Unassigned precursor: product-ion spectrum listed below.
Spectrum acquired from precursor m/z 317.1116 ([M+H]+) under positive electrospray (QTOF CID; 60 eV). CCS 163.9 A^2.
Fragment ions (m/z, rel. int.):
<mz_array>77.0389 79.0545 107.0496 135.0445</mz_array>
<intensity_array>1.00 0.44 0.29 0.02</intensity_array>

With [M+H]+ as the ion type, we get M = 317.1116 - 1.0073 = 316.1043.
Of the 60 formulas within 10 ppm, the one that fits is C14H15F3N2O3 (+2.7 ppm, RDBE 7).
Main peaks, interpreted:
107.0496 C7H7O+, loss of C7H9F3N2O2
79.0545 C6H7+, loss of C8H9F3N2O3
77.0389 C6H5+, loss of C8H11F3N2O3
Assign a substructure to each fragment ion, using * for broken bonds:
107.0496 *c1ccoc1C1CC1
Candidate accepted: NC(=O)C1CN(C(=O)c2ccoc2C2CC2)CC1C(F)(F)F, C14H15F3N2O3.
